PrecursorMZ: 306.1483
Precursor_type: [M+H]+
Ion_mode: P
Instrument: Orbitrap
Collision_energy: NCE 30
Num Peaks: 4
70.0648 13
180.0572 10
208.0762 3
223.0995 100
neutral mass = 305.1407
candidate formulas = C15H20ClN5 (+1.0 ppm), C13H16FN7O (+3.2 ppm), C7H18F3N7O3 (-4.3 ppm); 14 CHNOPSFCl formulas within 5 ppm
formula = C15H20ClN5
fragments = 223.0995 C12H16ClN2+, 180.0572 C10H11ClN+, 70.0648 C4H8N+
smiles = Cc1ccc(Cl)cc1N1CCN(Cc2nncn2C)CC1
